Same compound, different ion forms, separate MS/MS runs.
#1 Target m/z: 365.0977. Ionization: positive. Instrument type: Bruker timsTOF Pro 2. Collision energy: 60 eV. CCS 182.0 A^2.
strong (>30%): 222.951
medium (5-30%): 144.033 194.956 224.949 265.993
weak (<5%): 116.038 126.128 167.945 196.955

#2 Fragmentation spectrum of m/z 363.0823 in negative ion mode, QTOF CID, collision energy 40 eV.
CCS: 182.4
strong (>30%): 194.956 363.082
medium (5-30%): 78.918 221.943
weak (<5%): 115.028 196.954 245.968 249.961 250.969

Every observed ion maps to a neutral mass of 364.0904 from 365.0977 as [M+H]+; 364.0896 from 363.0823 as [M-H]-.
- What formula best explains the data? C16H21BrN4O
- Interpreted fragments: from the [M+H]+ precursor, 265.993 C10H9BrN3O+, 222.951 C8H4BrN2O+, 194.956 C7H4BrN2+, 144.033 C8H4N2O+, 116.038 C7H4N2+
- Compound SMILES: CC1CCCN(CCNC(=O)c2c[nH]c3ncc(Br)cc23)C1
